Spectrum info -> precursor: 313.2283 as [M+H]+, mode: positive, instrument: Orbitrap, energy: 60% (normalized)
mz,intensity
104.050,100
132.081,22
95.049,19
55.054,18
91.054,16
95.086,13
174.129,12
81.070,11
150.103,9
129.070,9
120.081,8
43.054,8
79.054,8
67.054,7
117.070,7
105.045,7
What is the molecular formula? C20H28N2O
Structure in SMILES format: CCCCCC(=NNC(=O)C1C2CCCCC21)c1ccccc1
